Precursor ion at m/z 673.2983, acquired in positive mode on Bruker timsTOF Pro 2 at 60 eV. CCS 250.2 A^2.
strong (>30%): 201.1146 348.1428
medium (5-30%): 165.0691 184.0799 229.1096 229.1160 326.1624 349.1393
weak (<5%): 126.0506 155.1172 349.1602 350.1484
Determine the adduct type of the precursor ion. [2M+Na]+. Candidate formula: C17H19N5O2. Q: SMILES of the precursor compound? Cc1nnc(N2CCCC2C(=O)NCc2ccco2)c(C#N)c1C. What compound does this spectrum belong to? 1-(4-cyano-5,6-dimethylpyridazin-3-yl)-N-[(furan-2-yl)methyl]pyrrolidine-2-carboxamide.
